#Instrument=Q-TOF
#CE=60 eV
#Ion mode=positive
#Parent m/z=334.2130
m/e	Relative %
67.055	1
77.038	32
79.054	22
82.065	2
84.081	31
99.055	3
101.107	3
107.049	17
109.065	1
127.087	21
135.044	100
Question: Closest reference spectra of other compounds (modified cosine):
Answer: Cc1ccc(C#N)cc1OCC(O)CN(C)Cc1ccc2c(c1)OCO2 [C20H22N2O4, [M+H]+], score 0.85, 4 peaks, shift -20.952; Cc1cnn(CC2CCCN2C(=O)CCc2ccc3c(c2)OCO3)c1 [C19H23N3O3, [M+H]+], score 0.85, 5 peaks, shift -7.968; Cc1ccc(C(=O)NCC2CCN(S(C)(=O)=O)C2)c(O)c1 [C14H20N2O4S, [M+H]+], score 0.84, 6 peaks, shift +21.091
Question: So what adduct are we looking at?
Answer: [M+H]+
Question: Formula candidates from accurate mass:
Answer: C11H27N9OS (-0.6 ppm), C18H27N3O3 (+1.4 ppm), C15H28FN3O4 (-2.0 ppm), C16H32NO4P (-3.5 ppm), C15H31N3O3S (-8.7 ppm); 17 CHNOPSFCl formulas within 10 ppm
Question: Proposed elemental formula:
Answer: C18H27N3O3
Question: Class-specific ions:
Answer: 84.081 = tetrahydropyridinium (piperidine type); 77.038 = phenyl
Question: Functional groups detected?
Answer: amide, phenol, urea, benzene ring, piperidine
Question: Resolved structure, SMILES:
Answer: Cc1cccc(C(=O)NC2CCN(C(=O)NC(C)(C)C)CC2)c1O
